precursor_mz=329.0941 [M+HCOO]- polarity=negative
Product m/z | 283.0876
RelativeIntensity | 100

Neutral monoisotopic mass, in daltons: 284.0961. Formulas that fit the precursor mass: C16H13FN2O2 (-0.7 ppm), C10H21ClN2O3S (-0.9 ppm), C18H17ClO (-3.2 ppm), C10H19Cl2FN4 (-4.2 ppm); 18 CHNOPSFCl formulas within 5 ppm. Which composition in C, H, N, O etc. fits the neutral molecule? C16H13FN2O2. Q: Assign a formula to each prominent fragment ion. 283.0876 C16H12FN2O2-. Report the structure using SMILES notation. O=C(NCc1cccc(O)c1)c1cc2cc(F)ccc2[nH]1. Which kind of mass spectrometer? Orbitrap ID-X. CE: NCE 15.
